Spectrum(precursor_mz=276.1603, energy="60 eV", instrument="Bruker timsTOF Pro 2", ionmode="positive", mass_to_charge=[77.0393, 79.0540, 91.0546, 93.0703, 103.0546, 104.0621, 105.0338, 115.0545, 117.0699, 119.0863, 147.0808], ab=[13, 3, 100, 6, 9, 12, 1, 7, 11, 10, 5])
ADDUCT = [M+H]+
CANDIDATE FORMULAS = C16H21NO3 (+3.2 ppm), C14H18FN5 (-5.8 ppm), C11H21F4NO2 (+7.9 ppm); 11 CHNOPSFCl formulas within 10 ppm
FORMULA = C16H21NO3
FRAGMENTS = 119.0863 C9H11+; 117.0699 C9H9+; 104.0621 C8H8+; 91.0546 C7H7+; 77.0393 C6H5+
SMILES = CC(C)c1cccc(C(=O)N2CCC(C(=O)O)CC2)c1
NAME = 1-[3-(propan-2-yl)benzoyl]piperidine-4-carboxylic acid
